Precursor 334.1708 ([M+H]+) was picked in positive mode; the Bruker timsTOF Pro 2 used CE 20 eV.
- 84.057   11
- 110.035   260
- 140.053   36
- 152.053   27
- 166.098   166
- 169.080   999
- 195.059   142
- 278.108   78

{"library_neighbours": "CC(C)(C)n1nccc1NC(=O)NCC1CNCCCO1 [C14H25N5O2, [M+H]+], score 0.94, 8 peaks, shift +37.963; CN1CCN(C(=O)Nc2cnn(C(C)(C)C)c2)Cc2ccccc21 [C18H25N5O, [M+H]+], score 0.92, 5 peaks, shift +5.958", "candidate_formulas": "C16H23N5OS (+3.6 ppm), C13H27N5OS2 (-6.5 ppm), C9H24FN5O7 (-7.4 ppm), C8H22ClF2N9O (+9.4 ppm); 32 CHNOPSFCl formulas within 10 ppm", "formula": "C16H23N5OS", "precursor_ion": "C16H24N5OS+", "fragments": "278.108 C12H16N5OS+; 195.059 C9H11N2OS+; 169.080 C8H13N2S+; 166.098 C8H12N3O+; 110.035 C4H4N3O+", "smiles": "n1ccc(NC(=O)NCCc2nc3c(s2)CCC3)n1C(C)(C)C"}
